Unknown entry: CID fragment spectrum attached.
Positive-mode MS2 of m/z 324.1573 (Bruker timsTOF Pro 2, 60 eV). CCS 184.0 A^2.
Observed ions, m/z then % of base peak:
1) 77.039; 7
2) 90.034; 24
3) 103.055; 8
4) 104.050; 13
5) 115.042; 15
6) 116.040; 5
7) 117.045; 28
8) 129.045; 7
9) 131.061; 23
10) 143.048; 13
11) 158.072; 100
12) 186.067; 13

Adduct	[M+H]+
Neutral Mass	323.1495
Precursor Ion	C16H18N7O+
Fragments	186.067 C10H8N3O+; 158.072 C9H8N3+; 129.045 C8H5N2+; 104.050 C7H6N+; 90.034 C6H4N+; 77.039 C6H5+
Diagnostic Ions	77.039 = phenyl
Formula	C16H17N7O
Rdbe	12
Groups	amide, benzene ring
Smiles	n1cn(C)nc1-c1ccc(C(=O)Nc2nnc3n2CCCC3)cc1
